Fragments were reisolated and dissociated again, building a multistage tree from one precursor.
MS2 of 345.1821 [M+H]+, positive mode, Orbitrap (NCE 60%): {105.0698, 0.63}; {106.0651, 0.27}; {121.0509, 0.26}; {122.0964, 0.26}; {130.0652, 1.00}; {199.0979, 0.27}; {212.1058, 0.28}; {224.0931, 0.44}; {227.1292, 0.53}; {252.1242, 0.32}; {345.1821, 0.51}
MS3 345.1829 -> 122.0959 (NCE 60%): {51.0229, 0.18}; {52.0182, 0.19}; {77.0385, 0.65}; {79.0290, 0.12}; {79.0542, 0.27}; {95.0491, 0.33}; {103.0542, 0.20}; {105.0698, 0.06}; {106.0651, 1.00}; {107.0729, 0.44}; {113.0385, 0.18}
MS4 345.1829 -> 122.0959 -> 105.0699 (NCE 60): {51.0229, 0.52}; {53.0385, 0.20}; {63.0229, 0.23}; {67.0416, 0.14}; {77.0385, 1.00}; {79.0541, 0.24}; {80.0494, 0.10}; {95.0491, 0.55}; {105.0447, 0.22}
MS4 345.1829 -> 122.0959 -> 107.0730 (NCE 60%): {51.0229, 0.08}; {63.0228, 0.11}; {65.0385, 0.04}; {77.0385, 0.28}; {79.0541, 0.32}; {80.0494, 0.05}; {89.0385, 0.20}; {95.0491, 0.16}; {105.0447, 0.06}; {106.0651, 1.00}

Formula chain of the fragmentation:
C20H21N6+ -(C12H9N5)-> C8H12N+ -(H3N)-> C8H9+
C20H21N6+ -(C12H9N5)-> C8H12N+ -(CH3)-> C7H9N+
- What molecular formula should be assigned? C20H20N6
- Suggested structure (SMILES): Cc1ccc(Nc2nc(Nc3ccccc3)nc3c2cnn3C)c(C)c1
